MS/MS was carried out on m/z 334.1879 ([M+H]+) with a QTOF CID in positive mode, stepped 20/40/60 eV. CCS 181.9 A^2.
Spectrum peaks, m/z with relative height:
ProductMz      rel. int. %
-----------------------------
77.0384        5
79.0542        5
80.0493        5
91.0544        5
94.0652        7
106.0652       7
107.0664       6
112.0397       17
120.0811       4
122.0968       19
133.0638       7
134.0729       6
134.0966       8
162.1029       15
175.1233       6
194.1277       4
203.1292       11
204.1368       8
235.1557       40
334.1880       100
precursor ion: C16H24N5O3+
fragments: 235.1557 C12H19N4O+, 122.0968 C8H12N+, 112.0397 C5H6NO2+
formula: C16H23N5O3
rdbe: 8
smiles: C1CC1C1CN(Cc2cc(OC)no2)CC1c1nc(COC)n[nH]1
